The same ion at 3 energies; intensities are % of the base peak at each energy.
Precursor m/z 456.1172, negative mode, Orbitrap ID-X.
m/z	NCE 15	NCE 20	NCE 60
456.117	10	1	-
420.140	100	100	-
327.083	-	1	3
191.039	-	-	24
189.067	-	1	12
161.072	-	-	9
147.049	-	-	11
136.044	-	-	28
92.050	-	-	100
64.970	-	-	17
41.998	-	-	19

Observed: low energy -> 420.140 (C20H23FN3O4S-) base peak; high energy -> 92.050 (C6H6N-) base peak.
Adduct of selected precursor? [M+Cl]-. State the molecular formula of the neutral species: C20H24FN3O4S. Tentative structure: CCN(CC)S(=O)(=O)c1cc(C(=O)NC(C)C(=O)Nc2ccccc2)ccc1F.
